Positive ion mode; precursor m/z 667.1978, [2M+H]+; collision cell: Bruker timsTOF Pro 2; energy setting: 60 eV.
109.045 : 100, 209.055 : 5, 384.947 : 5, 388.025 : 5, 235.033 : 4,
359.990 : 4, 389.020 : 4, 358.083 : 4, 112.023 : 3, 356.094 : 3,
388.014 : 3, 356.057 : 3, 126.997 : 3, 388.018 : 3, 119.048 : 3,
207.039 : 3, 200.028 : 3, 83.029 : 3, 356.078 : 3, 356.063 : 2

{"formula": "C16H16FN3O2S", "fragments": "109.045 C7H6F+", "name": "N-cyclopropyl-2-acetamido-N-[(4-fluorophenyl)methyl]-1,3-thiazole-4-carboxamide", "smiles": "N(Cc1ccc(F)cc1)(C(=O)c1csc(NC(C)=O)n1)C1CC1"}
